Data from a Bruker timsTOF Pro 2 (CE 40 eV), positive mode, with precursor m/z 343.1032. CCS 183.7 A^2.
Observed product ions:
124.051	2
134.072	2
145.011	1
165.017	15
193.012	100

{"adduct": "[M+H]+", "formula": "C17H15FN4OS", "groups": "amide, nitrile, benzene ring, thiophene, pyrazole, aryl fluoride", "smiles": "Cc1cc(NC(=O)c2sc3ccc(F)cc3c2C)n(CCC#N)n1"}
